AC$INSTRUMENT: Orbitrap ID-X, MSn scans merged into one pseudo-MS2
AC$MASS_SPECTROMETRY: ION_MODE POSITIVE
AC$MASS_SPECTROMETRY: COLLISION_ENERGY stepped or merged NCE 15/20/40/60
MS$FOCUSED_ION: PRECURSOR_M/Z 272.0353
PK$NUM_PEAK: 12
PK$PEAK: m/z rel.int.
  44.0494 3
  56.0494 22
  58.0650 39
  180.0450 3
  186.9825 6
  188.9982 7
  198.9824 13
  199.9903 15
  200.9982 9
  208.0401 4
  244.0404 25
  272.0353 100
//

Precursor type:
[M+H]+
Formulas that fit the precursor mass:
C14H6FNO4 (-0.2 ppm), C11H11Cl2N3O (+0.4 ppm), C9H15ClFNOS2 (+4.7 ppm), C15H7F2NS (+4.8 ppm); 19 CHNOPSFCl formulas within 5 ppm
Chemical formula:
C11H11Cl2N3O
Parent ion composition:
C11H12Cl2N3O+
Which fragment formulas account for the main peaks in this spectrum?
244.0404 C10H12Cl2N3+, 200.9982 C8H7Cl2N2+, 198.9824 C8H5Cl2N2+, 58.0650 C3H8N+, 56.0494 C3H6N+
Groups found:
lactam; secondary amine; aniline nitrogen; benzene ring; piperazine; aryl chloride
Structure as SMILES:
O=C1Nc2cc(Cl)c(Cl)cc2N2CCNCC12
Can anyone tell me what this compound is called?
(Rac)-WAY-161503
